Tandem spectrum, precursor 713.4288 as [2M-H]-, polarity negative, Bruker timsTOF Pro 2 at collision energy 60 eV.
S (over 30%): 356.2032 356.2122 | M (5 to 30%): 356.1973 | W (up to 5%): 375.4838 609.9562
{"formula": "C19H27N5O2"}
